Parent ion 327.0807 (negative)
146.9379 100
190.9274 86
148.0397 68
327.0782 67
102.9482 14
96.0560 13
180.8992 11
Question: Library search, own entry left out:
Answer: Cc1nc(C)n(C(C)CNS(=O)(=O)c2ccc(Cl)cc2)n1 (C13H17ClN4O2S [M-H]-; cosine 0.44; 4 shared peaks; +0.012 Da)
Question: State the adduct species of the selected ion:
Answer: [M-H]-
Question: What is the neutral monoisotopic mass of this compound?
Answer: 328.0882
Question: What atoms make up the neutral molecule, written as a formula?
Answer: C17H16N2O3S
Question: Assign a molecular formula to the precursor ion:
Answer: C17H15N2O3S-
Question: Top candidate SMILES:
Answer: O=C(Cn1c(=O)oc2ccccc21)NCC1(c2ccsc2)CC1
Question: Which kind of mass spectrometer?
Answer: Orbitrap ID-X
Question: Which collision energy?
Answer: NCE 20%
